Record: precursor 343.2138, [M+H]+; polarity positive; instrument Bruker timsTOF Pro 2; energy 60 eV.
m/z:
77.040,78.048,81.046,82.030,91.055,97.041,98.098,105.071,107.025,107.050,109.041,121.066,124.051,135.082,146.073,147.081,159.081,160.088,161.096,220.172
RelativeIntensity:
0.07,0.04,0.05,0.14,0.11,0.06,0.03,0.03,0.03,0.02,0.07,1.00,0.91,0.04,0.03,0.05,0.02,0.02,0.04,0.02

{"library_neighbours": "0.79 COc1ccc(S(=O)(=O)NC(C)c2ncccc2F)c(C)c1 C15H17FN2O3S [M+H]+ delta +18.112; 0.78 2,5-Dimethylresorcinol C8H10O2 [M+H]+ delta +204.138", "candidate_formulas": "C9H27FN10OS (-2.6 ppm), C19H26N4O2 (+2.8 ppm), C16H32F2O3S (+7.3 ppm); 33 CHNOPSFCl formulas within 10 ppm", "formula": "C19H26N4O2", "diagnostic_ions": "121.066 = methoxybenzyl, 91.055 = benzyl/tropylium, 77.040 = phenyl", "name": "4-{4-[2-(4-methoxyphenyl)ethyl]piperidine-1-carbonyl}-1-methyl-1H-pyrazol-5-amine", "smiles": "COc1ccc(CCC2CCN(C(=O)c3cnn(C)c3N)CC2)cc1"}
